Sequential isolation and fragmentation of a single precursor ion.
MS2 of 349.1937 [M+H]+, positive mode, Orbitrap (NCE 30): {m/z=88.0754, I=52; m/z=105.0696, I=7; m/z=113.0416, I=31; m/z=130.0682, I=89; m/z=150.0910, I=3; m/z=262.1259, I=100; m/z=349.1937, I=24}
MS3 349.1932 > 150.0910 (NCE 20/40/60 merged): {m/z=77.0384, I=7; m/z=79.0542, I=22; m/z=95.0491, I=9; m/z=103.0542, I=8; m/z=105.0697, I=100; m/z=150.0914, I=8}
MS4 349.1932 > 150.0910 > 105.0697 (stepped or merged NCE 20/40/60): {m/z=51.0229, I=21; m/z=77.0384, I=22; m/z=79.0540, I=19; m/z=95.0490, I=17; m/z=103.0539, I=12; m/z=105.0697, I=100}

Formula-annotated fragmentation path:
C19H29N2O2S+ -(C10H17NOS)-> C9H12NO+ -(CH3NO)-> C8H9+
Q: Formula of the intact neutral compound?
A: C19H28N2O2S
Q: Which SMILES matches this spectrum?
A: Cc1cccc(CC(=O)NCC2(N3CCOCC3)CCSCC2)c1
